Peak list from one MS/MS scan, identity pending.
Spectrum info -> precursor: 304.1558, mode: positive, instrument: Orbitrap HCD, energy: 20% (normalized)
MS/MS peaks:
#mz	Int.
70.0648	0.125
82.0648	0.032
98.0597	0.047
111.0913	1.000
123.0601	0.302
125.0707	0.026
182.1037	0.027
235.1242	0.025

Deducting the [M+H]+ adduct from the precursor gives 304.1558 - 1.0073 = 303.1485 Da.
Got 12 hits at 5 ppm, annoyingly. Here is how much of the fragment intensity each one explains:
C18H17N5 +0.4 ppm, 73%
C10H21N7O2S +2.6 ppm, 79%
C15H18FN5O -3.3 ppm, 100%
Assigning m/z 123.0601 as C8H8F+ works for C15H18FN5O; the same peak has no subformula in C10H21N7O2S.
Consensus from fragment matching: C15H18FN5O (-3.3 ppm error, RDBE 9).
Annotated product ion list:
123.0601 C8H8F+, loss of C7H11N5O
111.0913 C6H11N2+, loss of C9H8FN3O
98.0597 C5H8NO+, loss of C10H11FN4
82.0648 C5H8N+, loss of C10H11FN4O
70.0648 C4H8N+, loss of C11H11FN4O
Solution: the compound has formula C15H18FN5O and SMILES c1cc(F)ccc1C(C)NC(=O)C1CCNc2c1nnn2C.
